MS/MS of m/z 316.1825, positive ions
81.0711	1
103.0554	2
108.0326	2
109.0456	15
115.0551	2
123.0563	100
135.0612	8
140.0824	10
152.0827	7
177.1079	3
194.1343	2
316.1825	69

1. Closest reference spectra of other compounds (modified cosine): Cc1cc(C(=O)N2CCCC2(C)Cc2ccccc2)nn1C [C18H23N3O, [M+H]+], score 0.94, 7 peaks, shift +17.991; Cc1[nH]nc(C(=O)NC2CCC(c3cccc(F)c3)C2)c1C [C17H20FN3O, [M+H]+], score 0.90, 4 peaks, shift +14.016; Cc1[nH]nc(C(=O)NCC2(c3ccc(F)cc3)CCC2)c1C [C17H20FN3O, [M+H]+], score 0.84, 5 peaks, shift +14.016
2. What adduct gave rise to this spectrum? [M+H]+
3. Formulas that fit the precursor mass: C20H26ClN (-0.5 ppm), C18H22FN3O (+1.7 ppm), C13H28F2NO3P (-7.2 ppm), C15H26FN3OS (-9.0 ppm), C11H27FN3O4P (+9.2 ppm); 22 CHNOPSFCl formulas within 10 ppm
4. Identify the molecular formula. C18H22FN3O
5. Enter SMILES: CCc1cc(C(=O)N2CCCC2(C)Cc2cccc(F)c2)[nH]n1
6. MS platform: Bruker timsTOF Pro 2
7. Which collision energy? 20/40/60 eV combined
8. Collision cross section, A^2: 173.1
